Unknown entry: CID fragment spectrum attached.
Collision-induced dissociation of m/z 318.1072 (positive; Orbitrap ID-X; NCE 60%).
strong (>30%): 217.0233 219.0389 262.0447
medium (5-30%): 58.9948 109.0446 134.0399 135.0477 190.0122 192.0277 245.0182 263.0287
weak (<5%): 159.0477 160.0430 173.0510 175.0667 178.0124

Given [M+H]+, one obtains M = 318.1072 - 1.0073 = 317.0999 Da.
Mass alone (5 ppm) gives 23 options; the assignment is C16H16FN3OS, error +0.4 ppm, RDBE 10.
Subformula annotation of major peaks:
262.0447 C12H9FN3OS+, loss of butene (C4H8)
245.0182 C12H6FN2OS+, loss of C4H11N
219.0389 C11H8FN2S+, loss of C5H9NO
217.0233 C11H6FN2S+, loss of C5H11NO
109.0446 C7H6F+, loss of C9H11N3OS; fluorobenzyl
Substructures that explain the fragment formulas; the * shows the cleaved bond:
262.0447 *NC(=O)c1csc2nc(-c3ccc(F)cc3)cn12
245.0182 *C(=O)c1csc2nc(-c3ccc(F)cc3)cn12
219.0389 *c1csc2nc(-c3ccc(F)cc3)cn12
217.0233 *c1csc2nc(-c3ccc(F)cc3)cn12
We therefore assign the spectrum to CC(C)(C)NC(=O)c1csc2nc(-c3ccc(F)cc3)cn12, a compound of formula C16H16FN3OS.
